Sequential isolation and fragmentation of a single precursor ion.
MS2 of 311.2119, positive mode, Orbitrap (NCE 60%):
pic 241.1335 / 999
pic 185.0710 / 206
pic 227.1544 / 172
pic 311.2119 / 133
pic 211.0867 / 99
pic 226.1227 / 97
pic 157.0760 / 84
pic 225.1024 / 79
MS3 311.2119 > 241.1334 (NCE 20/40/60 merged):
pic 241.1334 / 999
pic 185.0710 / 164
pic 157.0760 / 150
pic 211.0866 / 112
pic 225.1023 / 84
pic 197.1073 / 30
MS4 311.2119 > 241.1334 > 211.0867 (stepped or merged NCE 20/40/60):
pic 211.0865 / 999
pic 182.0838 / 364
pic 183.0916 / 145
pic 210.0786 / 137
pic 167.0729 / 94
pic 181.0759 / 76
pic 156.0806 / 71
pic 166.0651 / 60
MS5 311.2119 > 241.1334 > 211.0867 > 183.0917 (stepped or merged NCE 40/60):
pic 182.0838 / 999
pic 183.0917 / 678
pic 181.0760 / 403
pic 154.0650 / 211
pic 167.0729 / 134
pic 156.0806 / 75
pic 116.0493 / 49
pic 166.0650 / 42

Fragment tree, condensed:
C20H27N2O+ -(C5H10)-> C15H17N2O+ -(C2H6)-> C13H11N2O+ -(CO)-> C12H11N2+
- Ionized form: [M+H]+
- So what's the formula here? C20H26N2O
- Class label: Benzoquinolines
- SMILES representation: CCCCCNc1c2c(nc3ccccc13)CC(C)(C)CC2=O
- Best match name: 3,3-dimethyl-9-(pentylamino)-3,4-dihydro-1(2H)-acridinone
